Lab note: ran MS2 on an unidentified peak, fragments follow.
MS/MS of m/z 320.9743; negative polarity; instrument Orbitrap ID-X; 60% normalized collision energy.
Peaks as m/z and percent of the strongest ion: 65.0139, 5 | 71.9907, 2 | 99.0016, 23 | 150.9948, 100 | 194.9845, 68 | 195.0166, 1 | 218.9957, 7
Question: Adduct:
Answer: [M-H]-
Question: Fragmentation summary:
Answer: 99.0016 C3H3N2S-
Question: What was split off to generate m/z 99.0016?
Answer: C10H3ClO4
Question: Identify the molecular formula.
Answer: C13H7ClN2O4S
Question: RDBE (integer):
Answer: 11
Question: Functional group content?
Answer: amide, phenol, benzene ring, thiazole, aryl chloride
Question: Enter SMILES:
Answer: O=C(Nc1nccs1)c1c(O)c2cc(Cl)ccc2oc1=O
